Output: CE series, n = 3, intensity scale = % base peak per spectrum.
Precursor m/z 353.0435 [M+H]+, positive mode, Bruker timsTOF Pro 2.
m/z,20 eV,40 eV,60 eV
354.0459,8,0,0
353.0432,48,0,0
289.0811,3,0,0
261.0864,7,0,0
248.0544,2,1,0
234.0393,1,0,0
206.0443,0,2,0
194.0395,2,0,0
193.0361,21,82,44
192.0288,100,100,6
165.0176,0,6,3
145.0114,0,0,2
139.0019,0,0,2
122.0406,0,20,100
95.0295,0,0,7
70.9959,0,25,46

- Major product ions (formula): 192.0288 C10H7FNS+
- Which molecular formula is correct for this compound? C15H13FN2O3S2
- Best-matching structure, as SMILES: Cc1cc(CS(=O)(=O)Cc2csc(-c3ccc(F)cc3)n2)on1
